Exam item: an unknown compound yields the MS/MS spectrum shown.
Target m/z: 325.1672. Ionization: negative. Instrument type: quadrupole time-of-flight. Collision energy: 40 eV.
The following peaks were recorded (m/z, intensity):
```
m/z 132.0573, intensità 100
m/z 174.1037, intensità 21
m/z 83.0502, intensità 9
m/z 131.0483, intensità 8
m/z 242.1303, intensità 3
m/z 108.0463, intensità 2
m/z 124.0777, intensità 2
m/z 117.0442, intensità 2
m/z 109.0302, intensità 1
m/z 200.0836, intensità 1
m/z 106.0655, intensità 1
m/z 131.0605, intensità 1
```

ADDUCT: [M-H]-
FORMULA: C18H22N4O2
SMILES: C(C)Cn1c(NC(=O)CCc2c(C)noc2C)nc2ccccc21
